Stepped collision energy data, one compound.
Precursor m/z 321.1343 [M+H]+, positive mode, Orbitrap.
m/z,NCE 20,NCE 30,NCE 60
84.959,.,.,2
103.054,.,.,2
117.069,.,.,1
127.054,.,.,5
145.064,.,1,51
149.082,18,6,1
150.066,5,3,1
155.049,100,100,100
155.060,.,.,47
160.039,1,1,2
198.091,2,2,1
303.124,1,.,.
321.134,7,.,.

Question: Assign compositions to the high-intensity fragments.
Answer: 155.049 C11H7O+, 149.082 C7H9N4+
Question: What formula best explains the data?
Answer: C18H16N4O2
Question: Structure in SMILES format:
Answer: O=C(NCCNC(=O)c1cnccn1)c1ccc2ccccc2c1
